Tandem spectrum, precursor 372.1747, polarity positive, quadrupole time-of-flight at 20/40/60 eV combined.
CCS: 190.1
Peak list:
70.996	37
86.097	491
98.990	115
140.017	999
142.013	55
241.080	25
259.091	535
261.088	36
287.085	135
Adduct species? [M+H]+. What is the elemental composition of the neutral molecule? C20H25N3O2S. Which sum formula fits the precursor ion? C20H26N3O2S+. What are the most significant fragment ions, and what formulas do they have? 287.085 C15H15N2O2S+; 259.091 C14H15N2OS+; 140.017 C6H6NOS+; 86.097 C5H12N+. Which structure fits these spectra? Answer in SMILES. Cc1nc(C(=O)NC(Cc2ccccc2)C(=O)N2CCCCC2)c(C)s1. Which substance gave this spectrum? 2,5-dimethyl-N-[1-oxo-3-phenyl-1-(piperidin-1-yl)propan-2-yl]-1,3-thiazole-4-carboxamide.
